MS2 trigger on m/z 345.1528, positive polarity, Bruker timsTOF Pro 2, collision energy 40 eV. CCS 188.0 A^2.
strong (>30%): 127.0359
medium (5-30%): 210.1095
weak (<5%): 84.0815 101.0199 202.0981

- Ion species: [M+H]+
- Identify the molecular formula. C18H18F2N4O
- Best-matching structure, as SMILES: C1CC(NC(=O)c2cc(C#N)c[nH]2)CN(Cc2c(F)cccc2F)C1
